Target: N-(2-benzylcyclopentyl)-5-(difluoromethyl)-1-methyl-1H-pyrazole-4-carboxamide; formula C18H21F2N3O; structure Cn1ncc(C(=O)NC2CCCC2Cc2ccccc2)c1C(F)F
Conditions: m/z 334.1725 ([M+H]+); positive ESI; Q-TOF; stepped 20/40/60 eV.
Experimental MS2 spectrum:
81.071 <2.2> [C6H9+], 91.055 <37.1>, 108.057 <9.1>, 109.040 <5.4> [C5H5N2O+], 117.071 <2.8>, 136.051 <100.0> [C6H6N3O+], 156.058 <48.9> [C6H7FN3O+], 159.037 <8.5> [C6H5F2N2O+], 176.064 <10.5> [C6H8F2N3O+], 211.088 <3.1>, 294.161 <7.9> [C18H20N3O+], 314.167 <61.8> [C18H21FN3O+], 334.174 <33.2> [C18H22F2N3O+]
